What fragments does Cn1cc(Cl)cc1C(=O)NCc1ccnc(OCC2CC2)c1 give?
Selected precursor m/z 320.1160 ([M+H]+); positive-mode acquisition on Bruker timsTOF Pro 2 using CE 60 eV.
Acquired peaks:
strong (>30%): 114.0110 142.0060
medium (5-30%): 78.0343 80.0503 81.0576 87.0000 105.0455 116.0267 123.0560 133.0403 151.0508
weak (<5%): 108.0449
Ion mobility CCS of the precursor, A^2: 179.6
